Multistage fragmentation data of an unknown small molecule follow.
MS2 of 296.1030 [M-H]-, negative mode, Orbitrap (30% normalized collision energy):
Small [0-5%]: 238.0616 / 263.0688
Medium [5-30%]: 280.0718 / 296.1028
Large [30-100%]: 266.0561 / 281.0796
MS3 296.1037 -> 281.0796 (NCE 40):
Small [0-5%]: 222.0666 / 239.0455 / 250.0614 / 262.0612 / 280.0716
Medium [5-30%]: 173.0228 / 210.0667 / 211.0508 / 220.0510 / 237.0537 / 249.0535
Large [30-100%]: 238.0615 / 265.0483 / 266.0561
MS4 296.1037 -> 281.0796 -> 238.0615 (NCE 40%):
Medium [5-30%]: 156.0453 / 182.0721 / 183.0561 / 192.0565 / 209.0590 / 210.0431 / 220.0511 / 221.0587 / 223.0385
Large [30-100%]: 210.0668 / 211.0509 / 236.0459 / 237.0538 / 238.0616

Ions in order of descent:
C16H14N3O3- -(CH3)-> C15H11N3O3- -(C2H3O)-> C13H8N3O2-
Empirical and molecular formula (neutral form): C16H15N3O3
Which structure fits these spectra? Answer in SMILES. COc1cc2ncnc(Nc3ccc(O)cc3)c2cc1OC
Q: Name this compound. JANEX-1
